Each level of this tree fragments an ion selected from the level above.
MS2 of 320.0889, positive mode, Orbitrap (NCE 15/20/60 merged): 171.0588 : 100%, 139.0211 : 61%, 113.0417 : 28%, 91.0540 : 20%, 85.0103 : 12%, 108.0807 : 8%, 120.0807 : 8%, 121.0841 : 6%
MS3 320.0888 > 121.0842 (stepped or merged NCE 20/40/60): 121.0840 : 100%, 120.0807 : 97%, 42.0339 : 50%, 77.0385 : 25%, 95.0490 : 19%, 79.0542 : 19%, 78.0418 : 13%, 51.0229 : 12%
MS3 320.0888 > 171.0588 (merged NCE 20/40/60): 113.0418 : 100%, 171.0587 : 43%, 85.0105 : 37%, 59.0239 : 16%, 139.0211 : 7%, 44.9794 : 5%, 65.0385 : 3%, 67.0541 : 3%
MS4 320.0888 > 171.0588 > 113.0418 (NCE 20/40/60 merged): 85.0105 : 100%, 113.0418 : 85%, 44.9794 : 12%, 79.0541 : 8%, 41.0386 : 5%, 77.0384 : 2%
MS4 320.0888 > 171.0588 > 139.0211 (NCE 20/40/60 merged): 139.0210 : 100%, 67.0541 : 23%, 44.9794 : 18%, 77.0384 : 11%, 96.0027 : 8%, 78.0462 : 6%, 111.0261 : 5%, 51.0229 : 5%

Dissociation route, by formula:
C15H18N3OS2+ -(C8H7NS)-> C7H11N2OS+ -(CH2N2O)-> C6H9S+
C15H18N3OS2+ -(C8H7NS)-> C7H11N2OS+ -(H4N2)-> C7H7OS+
1. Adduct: [M+H]+
2. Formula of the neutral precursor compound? C15H17N3OS2
3. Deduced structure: CCc1cc(C(=O)NNC(=S)NCc2ccccc2)cs1
